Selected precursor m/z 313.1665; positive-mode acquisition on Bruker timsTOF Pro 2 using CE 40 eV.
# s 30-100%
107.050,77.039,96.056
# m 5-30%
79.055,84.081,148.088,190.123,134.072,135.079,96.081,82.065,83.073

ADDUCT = [M+H]+
FORMULA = C17H20N4O2
SMILES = O=C(COc1ccccc1)N1CCC(Nc2cccnn2)CC1
NAME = 2-phenoxy-1-{4-[(pyridazin-3-yl)amino]piperidin-1-yl}ethan-1-one
